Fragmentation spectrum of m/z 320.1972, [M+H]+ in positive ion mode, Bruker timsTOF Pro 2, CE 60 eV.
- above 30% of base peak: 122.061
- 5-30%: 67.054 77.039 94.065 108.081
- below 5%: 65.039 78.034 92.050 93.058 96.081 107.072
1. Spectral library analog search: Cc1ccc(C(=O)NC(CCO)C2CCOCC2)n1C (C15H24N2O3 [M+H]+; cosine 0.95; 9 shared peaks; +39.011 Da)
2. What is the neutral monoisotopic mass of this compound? 319.1896
3. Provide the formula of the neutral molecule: C17H25N3O3
4. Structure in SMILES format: C(=O)(NC1CC(N(CC(=O)O)CC2CC2)C1)c1ccc(C)n1C
